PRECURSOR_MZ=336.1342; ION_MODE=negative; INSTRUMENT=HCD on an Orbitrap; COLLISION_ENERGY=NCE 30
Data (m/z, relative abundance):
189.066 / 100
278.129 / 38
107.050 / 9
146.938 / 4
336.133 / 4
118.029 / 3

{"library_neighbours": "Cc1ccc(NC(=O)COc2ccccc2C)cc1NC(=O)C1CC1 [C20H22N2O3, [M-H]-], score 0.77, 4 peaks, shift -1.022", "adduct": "[M-H]-", "formula": "C19H19N3O3", "fragments": "278.129 C17H16N3O-, 189.066 C10H9N2O2-, 107.050 C7H7O-", "smiles": "CCc1nnc(-c2cccc(OCC(=O)Nc3ccccc3C)c2)o1"}
